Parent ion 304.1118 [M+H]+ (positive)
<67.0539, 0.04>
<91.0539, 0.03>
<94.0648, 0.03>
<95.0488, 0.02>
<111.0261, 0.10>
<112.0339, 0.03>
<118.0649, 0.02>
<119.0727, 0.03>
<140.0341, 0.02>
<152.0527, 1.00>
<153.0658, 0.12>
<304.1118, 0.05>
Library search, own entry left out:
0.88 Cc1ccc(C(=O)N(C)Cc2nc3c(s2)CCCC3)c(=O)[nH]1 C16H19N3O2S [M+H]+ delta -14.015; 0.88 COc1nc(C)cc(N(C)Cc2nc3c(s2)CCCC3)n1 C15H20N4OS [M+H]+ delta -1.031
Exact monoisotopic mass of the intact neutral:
303.1041
What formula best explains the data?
C15H17N3O2S
Please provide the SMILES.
CN(Cc1nc2c(s1)CCCC2)C(=O)c1ccc[nH]c1=O
Which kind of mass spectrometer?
Orbitrap ID-X
Energy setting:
merged NCE 15/20/30/60
